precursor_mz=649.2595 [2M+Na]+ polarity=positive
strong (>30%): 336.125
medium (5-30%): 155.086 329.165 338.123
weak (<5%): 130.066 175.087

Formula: C15H23NO4S
Smiles: CCOc1cc(C)c(C)cc1S(=O)(=O)NCC1CCCO1
Instrument: Bruker timsTOF Pro 2
Collision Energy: 20/40/60 eV combined
Ccs: 258.8
